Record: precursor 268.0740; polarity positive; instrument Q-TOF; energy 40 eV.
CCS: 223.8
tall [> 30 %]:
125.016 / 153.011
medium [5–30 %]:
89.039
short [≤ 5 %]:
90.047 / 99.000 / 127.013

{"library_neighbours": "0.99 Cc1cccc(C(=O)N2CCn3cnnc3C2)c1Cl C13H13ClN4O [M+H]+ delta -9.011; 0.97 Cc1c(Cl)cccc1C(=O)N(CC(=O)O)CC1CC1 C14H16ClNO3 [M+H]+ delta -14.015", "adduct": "[M+H]+", "formula": "C13H14ClNO3", "fragments": "153.011 C8H6ClO+; 125.016 C7H6Cl+; 90.047 C7H6+; 89.039 C7H5+", "diagnostic_ions": "125.016 = chlorobenzyl", "rdbe": "7", "smiles": "C=CCN(CC(=O)O)C(=O)c1ccc(Cl)c(C)c1", "name": "2-[1-(4-chloro-3-methylphenyl)-N-(prop-2-en-1-yl)formamido]acetic acid"}
